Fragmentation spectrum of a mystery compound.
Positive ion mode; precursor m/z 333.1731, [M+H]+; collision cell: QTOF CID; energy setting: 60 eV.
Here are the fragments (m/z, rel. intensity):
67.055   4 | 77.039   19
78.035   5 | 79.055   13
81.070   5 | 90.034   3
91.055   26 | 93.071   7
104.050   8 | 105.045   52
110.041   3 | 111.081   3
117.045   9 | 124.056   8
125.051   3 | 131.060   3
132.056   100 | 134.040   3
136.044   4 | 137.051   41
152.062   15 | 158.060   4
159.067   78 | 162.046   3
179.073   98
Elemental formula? C17H21FN4O2. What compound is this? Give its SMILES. O=C(CCCC1CCOCC1)Nc1cccc(F)c1-c1nc[nH]n1.
